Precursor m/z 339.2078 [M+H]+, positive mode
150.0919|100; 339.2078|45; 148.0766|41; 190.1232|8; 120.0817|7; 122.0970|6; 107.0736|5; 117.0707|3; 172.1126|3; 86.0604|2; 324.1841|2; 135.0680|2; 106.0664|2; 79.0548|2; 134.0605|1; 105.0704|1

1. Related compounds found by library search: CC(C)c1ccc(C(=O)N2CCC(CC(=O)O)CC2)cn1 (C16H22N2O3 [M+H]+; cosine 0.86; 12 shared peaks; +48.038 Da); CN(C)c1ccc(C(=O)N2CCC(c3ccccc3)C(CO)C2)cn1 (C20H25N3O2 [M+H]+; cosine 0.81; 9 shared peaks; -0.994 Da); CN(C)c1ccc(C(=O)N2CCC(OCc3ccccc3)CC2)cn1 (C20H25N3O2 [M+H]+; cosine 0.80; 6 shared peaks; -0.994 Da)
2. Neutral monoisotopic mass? 338.1994
3. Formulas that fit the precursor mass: C21H26N2O2 (+3.2 ppm), C15H28F2N2O4 (-3.5 ppm), C11H24F2N8O2 (+4.4 ppm), C17H32ClFO3 (-5.6 ppm); 28 CHNOPSFCl formulas within 10 ppm
4. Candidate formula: C21H26N2O2
5. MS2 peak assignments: 190.1232 C12H16NO+; 150.0919 C9H12NO+; 148.0766 C9H10NO+; 122.0970 C8H12N+; 120.0817 C8H10N+
6. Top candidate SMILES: OCC1CN(C(=O)c2ccc(C(C)C)nc2)CCC1c1ccccc1
7. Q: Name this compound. [(3R,4R)-4-phenyl-1-[6-(propan-2-yl)pyridine-3-carbonyl]piperidin-3-yl]methanol
8. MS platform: Bruker timsTOF Pro 2
9. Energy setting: 40 eV
10. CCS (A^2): 188.9
